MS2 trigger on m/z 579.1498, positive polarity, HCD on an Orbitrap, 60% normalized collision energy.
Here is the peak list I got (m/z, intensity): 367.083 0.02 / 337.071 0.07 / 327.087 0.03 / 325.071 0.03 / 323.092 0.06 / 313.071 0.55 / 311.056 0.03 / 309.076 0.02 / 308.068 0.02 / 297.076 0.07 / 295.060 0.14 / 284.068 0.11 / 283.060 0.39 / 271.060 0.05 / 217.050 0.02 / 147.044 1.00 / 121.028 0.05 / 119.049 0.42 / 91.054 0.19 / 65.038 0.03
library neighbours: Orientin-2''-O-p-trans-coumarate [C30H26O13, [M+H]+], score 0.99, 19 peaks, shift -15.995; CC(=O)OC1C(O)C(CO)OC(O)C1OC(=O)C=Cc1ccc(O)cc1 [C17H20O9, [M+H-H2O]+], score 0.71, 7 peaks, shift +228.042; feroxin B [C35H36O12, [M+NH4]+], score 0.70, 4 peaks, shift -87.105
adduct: [M+H]+
formula: C30H26O12
fragments: 313.071 C17H13O6+; 283.060 C16H11O5+; 147.044 C9H7O2+; 119.049 C8H7O+; 91.054 C7H7+
class: Phenylpropanoids and polyketides > Flavonoids
name: Vitexin 2''-O-p-coumarate
smiles: c1cc(O)ccc1-c1cc(=O)c2c(O)cc(O)c(C3OC(CO)C(O)C(O)C3OC(=O)C=Cc3ccc(O)cc3)c2o1
